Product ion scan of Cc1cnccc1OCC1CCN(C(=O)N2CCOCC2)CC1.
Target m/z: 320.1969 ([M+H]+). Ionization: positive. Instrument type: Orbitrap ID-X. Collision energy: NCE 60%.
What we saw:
- Low abundance (≤ 5 %): 95.0488 [C6H7O+]	211.1441 [C11H19N2O2+]
- Less abundant (5–30 %): 42.0337 [C2H4N+]	82.0648 [C5H8N+]	110.0597 [C6H8NO+]
- Abundant (> 30 %): 70.0284 [C3H4NO+]	114.0546 [C5H8NO2+]
